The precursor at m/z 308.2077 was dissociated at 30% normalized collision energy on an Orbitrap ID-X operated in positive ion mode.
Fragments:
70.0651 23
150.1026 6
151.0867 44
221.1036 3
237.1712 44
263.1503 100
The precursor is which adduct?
[M+H]+
Precursor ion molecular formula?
C15H26N5O2+
What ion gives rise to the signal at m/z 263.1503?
C13H19N4O2+
MolecularFormula:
C15H25N5O2
SMILES:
CCNC(=O)N1CCC(NC(=O)c2cc(C(C)C)nn2C)C1
